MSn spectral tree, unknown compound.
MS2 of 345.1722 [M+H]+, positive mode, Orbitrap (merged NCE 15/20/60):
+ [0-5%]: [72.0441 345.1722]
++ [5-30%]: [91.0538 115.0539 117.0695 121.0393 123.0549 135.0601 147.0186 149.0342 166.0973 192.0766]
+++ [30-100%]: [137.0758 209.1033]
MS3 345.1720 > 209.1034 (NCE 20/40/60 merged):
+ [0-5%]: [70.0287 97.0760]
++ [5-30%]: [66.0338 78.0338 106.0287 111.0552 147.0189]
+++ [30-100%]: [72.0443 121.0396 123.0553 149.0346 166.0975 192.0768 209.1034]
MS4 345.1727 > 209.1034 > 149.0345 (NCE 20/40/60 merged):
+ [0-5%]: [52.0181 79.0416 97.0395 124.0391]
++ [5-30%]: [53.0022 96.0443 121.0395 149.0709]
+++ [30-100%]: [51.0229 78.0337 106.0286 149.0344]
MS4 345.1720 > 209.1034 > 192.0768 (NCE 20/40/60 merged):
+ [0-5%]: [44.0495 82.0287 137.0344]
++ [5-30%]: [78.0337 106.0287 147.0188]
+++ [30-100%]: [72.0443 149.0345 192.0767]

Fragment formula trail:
C18H22FN4O2+ -(C9H9F)-> C9H13N4O2+ -(C2H8N2)-> C7H5N2O2+
C18H22FN4O2+ -(C9H9F)-> C9H13N4O2+ -(H3N)-> C9H10N3O2+
FORMULA	C18H21FN4O2
SMILES	Cc1cc(F)ccc1C(C)NC(=O)Nc1ccc(C(=O)N(C)C)cn1
